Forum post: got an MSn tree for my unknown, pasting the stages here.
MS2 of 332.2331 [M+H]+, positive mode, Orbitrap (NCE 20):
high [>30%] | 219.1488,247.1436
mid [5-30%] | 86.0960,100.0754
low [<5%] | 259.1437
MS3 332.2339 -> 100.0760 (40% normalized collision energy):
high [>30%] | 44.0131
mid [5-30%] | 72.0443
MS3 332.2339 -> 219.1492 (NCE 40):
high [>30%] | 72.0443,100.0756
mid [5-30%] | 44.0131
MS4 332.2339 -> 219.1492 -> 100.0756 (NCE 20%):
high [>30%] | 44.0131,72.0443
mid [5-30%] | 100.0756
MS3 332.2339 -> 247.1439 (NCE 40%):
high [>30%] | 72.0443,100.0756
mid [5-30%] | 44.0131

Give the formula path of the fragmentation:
C19H30N3O2+ -(C14H20N2O)-> C5H10NO+
C19H30N3O2+ -(C6H11NO)-> C13H19N2O+ -(C8H9N)-> C5H10NO+
C19H30N3O2+ -(C5H11N)-> C14H19N2O2+
{"formula": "C19H29N3O2", "smiles": "CCN(CC)C(=O)NC(Cc1ccccc1)C(=O)N1CCCCC1"}
